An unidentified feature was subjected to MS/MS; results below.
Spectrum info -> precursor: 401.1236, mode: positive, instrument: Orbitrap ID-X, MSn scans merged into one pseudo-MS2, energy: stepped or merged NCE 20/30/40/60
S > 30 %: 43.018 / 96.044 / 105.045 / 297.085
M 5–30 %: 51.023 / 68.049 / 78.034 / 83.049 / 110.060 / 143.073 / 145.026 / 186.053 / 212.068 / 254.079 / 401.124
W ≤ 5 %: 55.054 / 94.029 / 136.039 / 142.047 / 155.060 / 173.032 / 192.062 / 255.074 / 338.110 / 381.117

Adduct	[M+H]+
Neutral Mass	400.1147
Precursor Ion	C20H16F3N4O2+
Fragments	297.085 C14H12F3N2O2+; 105.045 C6H5N2+; 96.044 C5H6NO+
Formula	C20H15F3N4O2
Rdbe	14
Class	Trifluoromethylbenzenes
Groups	ketone, nitrile, urea, benzene ring, pyridine, trifluoromethyl
Smiles	CC(=O)C1=C(C)N(c2cccc(C(F)(F)F)c2)C(=O)NC1c1ccc(C#N)nc1
